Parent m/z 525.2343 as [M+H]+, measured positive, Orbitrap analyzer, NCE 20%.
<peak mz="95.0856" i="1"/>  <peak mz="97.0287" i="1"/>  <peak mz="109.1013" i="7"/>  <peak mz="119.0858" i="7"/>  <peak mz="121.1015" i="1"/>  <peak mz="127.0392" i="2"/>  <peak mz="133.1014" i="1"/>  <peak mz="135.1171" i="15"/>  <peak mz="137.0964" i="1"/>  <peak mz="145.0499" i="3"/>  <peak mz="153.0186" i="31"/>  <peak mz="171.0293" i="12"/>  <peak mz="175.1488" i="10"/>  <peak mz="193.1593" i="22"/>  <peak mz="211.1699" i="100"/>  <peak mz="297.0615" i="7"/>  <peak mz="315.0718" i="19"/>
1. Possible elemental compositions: C19H34ClFN8O6 (-0.7 ppm), C21H38F5N2O3PS (+1.8 ppm), C35H34ClFO (-2.3 ppm), C26H36O11 (+2.4 ppm), C23H33F5N4O2S (+4.9 ppm); 184 CHNOPSFCl formulas within 5 ppm
2. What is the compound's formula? C26H36O11
3. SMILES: c1c(C(=O)OCC2OC(OC(C)CCC3C(C)=CC(=O)CC3(C)C)C(O)C(O)C2O)cc(O)c(O)c1O
